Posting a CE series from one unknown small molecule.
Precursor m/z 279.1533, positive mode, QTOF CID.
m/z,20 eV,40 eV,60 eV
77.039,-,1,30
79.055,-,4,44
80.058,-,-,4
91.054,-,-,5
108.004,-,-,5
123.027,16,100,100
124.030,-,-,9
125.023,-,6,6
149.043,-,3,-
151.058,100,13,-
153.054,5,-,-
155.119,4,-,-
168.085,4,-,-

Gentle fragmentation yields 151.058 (C9H11S+) as the main ion, while stronger fragmentation makes 123.027 (C7H7S+) the main ion.
Ion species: [M+H]+
Key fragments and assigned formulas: 151.058 C9H11S+; 123.027 C7H7S+; 79.055 C6H7+; 77.039 C6H5+
Best-fit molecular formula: C15H22N2OS
Connectivity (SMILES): Cc1ccc(SCCNC(=O)NC2CCCC2)cc1
